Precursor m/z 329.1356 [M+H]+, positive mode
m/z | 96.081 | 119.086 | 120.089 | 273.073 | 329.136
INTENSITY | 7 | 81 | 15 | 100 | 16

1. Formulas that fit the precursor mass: C15H16N6O3 (-0.2 ppm), C14H24Cl2F2N2 (-0.4 ppm), C11H20F3N4O2P (+2.2 ppm), C10H16F4N6O2 (+3.8 ppm); 30 CHNOPSFCl formulas within 5 ppm
2. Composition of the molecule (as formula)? C15H16N6O3
3. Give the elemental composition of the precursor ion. C15H17N6O3+
4. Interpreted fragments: 273.073 C11H9N6O3+
5. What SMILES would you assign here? c1(-n2ccnn2)c[nH]n(-c2ccc(C(=O)OC(C)(C)C)cn2)c1=O
6. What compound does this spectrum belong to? IOX4
7. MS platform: Orbitrap ID-X
8. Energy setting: 15% (normalized)
